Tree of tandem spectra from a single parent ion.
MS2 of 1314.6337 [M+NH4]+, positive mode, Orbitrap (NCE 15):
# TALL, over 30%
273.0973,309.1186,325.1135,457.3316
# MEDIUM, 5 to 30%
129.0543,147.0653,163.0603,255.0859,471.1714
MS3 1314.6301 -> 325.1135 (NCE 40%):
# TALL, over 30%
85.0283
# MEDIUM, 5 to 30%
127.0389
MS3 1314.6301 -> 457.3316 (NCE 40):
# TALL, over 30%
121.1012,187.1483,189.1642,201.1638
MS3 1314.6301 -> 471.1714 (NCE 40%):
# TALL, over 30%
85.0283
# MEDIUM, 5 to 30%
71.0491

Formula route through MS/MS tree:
C60H100NO30+ -(C48H79NO20)-> C12H21O10+
Question: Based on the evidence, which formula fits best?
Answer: C60H96O30
Question: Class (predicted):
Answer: Prenol lipids / Terpene glycosides
Question: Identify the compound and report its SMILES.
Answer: C1(O)C(O)C(OCC2OC(OC(=O)C34CCC(C)(C)CC3C3=CCC5C6(C)CC(O)C(OC7OC(CO)C(O)C(O)C7O)C(C)(C(=O)O)C6CCC5(C)C3(C)CC4)C(OC3OC(CO)C(O)C(O)C3O)C(O)C2O)OC(CO)C1OC1OC(C)C(O)C(O)C1O
